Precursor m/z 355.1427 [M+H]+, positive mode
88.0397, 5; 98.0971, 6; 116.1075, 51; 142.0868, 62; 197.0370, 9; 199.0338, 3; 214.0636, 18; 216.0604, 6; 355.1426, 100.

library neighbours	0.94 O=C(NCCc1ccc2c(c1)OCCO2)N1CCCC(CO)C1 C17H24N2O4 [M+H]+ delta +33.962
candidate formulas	C17H23ClN2O4 (+2.2 ppm), C17H26Cl2F2O (+7.2 ppm), C14H27ClN2O4S (-7.3 ppm); 77 CHNOPSFCl formulas within 10 ppm
formula	C17H23ClN2O4
smiles	O=C(NCCc1cc(Cl)c2c(c1)OCCO2)N1CCCC(CO)C1
instrument	Bruker timsTOF Pro 2
collision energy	20 eV
ccs	172.8
